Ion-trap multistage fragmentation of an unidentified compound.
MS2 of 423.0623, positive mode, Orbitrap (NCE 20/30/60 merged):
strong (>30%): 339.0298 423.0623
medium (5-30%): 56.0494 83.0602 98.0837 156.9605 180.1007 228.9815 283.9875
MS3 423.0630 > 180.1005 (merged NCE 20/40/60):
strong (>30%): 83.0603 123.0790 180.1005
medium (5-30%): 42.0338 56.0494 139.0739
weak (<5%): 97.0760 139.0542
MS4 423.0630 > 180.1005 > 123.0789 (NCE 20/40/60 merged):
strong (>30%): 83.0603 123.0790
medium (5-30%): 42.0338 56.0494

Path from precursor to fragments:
C18H17Cl2N4O4+ -(C10H5Cl2O3)-> C8H12N4O+ -(C2H3NO)-> C6H9N3+
{"adduct": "[M+H]+", "formula": "C18H16Cl2N4O4", "smiles": "Cc1nonc1CN1CCN(C(=O)c2cc(=O)c3cc(Cl)cc(Cl)c3o2)CC1"}
